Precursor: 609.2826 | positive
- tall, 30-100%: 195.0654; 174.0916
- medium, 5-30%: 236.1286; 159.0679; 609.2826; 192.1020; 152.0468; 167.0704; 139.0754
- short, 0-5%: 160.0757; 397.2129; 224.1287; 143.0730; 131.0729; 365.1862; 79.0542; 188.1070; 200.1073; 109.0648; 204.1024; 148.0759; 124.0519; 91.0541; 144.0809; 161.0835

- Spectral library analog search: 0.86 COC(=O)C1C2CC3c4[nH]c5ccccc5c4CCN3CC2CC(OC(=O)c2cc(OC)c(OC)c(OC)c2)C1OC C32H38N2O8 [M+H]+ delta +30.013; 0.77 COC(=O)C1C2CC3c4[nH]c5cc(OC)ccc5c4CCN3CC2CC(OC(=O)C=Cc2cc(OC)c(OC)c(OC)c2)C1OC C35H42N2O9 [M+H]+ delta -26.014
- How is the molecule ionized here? [M+H]+
- Which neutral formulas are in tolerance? C23H40F3N10O2PS (+1.2 ppm), C31H49Cl2F2O3P (-1.8 ppm), C33H40N2O9 (+3.2 ppm), C27H46F5O5PS (+4.9 ppm); 276 CHNOPSFCl formulas within 5 ppm
- Top-ranked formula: C33H40N2O9
- Assign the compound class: Alkaloids and derivatives > Yohimbine alkaloids
- SMILES: N12CCc3c([nH]c4cc(OC)ccc34)C1CC1C(CC(OC(=O)c3cc(OC)c(OC)c(OC)c3)C(OC)C1C(=O)OC)C2
- Identify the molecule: reserpine
- In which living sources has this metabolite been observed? Rauvolfia serpentina, Rauvolfia verticillata and 12 more
- Instrument: Orbitrap ID-X
- Energy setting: merged NCE 20/45/60
